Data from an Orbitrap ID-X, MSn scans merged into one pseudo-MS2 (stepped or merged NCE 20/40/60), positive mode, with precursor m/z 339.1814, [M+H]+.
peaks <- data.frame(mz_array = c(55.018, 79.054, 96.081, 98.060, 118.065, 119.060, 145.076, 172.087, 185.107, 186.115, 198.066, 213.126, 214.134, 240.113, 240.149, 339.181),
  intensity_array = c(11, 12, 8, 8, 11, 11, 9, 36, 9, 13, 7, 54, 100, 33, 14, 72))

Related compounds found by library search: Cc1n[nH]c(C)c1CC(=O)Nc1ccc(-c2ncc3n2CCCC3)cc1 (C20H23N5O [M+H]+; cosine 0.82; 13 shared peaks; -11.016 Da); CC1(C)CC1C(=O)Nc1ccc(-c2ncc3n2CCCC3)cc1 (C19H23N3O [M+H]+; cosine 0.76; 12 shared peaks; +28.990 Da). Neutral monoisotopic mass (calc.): 338.1743. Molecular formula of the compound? C19H22N4O2. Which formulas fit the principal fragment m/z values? 240.149 C15H18N3+; 240.113 C14H14N3O+; 214.134 C13H16N3+; 186.115 C12H14N2+; 172.087 C10H10N3+. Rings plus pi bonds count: 11. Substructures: amide, lactam, benzene ring, imidazole. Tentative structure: O=C1CCCC(C(=O)Nc2ccc(-c3ncc4n3CCCC4)cc2)N1.
